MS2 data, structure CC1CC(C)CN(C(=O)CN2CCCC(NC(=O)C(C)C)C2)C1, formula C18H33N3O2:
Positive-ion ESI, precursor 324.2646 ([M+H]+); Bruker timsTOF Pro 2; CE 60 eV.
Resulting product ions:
Small, ≤ 5 %: 79.054 [C6H7+]; 80.049 [C5H6N+]; 81.058 [C5H7N+]; 94.066 [C6H8N+]; 113.108 [C6H13N2+]; 114.092 [C6H12NO+]; 152.107 [C9H14NO+]; 183.150 [C10H19N2O+] | Medium, 5–30 %: 84.081 [C5H10N+]; 154.123 [C9H16NO+] | Large, > 30 %: 96.081 [C6H10N+]
CCS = 186.8
